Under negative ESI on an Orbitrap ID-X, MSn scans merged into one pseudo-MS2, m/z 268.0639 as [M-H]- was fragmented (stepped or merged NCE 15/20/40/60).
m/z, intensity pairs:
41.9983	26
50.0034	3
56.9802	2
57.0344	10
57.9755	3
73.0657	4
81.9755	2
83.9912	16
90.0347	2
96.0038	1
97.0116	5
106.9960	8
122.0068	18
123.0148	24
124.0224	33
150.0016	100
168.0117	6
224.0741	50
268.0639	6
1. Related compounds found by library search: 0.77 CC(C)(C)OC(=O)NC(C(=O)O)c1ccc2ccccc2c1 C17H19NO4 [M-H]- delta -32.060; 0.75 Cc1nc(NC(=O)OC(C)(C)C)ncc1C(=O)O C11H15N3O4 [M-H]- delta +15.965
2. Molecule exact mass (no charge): 269.0722
3. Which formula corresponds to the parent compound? C12H15NO4S
4. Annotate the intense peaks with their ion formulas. 224.0741 C11H14NO2S-, 150.0016 C7H4NOS-, 124.0224 C6H6NS-, 123.0148 C6H5NS-, 122.0068 C6H4NS-, 106.9960 C6H3S-, 57.0344 C3H5O-, 41.9983 CNO-
5. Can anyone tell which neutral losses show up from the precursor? CO2 (carbon dioxide) to 224.0741
6. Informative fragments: 41.9983 = cyanate
7. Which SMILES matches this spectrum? CC(C)(C)OC(=O)N1CCc2sc(C(=O)O)cc21
